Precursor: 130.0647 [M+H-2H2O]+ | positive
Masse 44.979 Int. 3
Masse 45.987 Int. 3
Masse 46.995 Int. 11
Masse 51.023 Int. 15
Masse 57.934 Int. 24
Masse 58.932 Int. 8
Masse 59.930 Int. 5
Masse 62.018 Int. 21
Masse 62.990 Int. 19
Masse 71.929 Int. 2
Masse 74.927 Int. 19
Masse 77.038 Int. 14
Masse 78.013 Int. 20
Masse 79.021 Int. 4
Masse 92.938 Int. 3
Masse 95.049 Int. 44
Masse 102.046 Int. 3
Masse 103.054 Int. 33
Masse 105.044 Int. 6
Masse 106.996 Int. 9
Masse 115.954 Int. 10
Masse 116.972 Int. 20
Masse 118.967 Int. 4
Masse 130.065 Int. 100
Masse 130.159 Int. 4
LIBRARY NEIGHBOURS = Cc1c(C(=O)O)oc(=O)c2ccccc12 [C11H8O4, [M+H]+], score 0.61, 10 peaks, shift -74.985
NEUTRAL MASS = 165.0790
FORMULA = C9H11NO2
SMILES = O=C(O)c1cc[nH]c1C1CCC1
INSTRUMENT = Orbitrap ID-X, MSn scans merged into one pseudo-MS2
COLLISION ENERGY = NCE 20/40/60 merged
